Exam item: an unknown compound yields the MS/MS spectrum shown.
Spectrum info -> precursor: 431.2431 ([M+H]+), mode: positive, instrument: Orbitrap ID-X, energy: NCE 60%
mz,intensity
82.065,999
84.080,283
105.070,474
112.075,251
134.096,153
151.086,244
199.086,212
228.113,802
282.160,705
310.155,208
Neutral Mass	430.2369
Fragments	282.160 C17H20N3O+, 228.113 C13H14N3O+, 199.086 C12H11N2O+, 151.086 C8H11N2O+, 112.075 C6H10NO+, 105.070 C8H9+, 84.080 C5H10N+, 82.065 C5H8N+
Diagnostic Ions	84.080 = tetrahydropyridinium (piperidine type)
Formula	C26H30N4O2
Rdbe	14
Groups	amide, aniline nitrogen, benzene ring, piperidine, pyrimidine
Smiles	Cc1cc(C)cc(Oc2cc(N3CCC(C(=O)NCCc4ccccc4)CC3)ncn2)c1
